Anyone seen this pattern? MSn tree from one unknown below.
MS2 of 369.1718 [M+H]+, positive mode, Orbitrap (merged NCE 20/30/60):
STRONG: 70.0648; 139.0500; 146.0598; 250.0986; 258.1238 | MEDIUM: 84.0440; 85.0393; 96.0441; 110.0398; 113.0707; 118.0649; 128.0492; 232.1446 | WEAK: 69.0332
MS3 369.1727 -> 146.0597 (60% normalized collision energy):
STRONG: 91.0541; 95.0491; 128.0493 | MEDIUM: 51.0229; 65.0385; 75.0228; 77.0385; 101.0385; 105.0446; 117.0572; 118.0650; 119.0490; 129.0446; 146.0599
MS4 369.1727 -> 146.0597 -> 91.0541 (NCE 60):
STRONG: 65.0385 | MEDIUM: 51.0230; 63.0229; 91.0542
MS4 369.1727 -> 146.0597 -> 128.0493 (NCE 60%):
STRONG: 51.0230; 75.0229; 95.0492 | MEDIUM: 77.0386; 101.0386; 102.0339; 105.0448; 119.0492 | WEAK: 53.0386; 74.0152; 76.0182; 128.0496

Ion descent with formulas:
C20H22FN4O2+ -(C11H14FN3O)-> C9H8NO+ -(C2HNO)-> C7H7+
C20H22FN4O2+ -(C11H14FN3O)-> C9H8NO+ -(H2O)-> C9H6N+
1. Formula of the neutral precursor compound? C20H21FN4O2
2. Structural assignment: O=C(Nc1ccc(F)cc1)NC1CCN(C(=O)N2CCc3ccccc32)C1
